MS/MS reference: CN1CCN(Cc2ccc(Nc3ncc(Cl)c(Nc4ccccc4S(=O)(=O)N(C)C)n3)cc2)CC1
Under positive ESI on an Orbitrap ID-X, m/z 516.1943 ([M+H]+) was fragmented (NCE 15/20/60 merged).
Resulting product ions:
strong (>30%): 191.024 288.101 [C14H15ClN5+] 307.075 416.094 [C19H19ClN5O2S+]
medium (5-30%): 104.049 [C7H6N+] 116.049 [C8H6N+] 138.001 [C6H4NOS+] 150.001 [C7H4NOS+] 204.033 [C10H7ClN3+] 216.033 [C11H7ClN3+] 271.098 272.106 287.094 371.037 [C17H12ClN4O2S+]
weak (<5%): 131.060 [C8H7N2+] 181.089 244.087 280.063 306.068 323.070
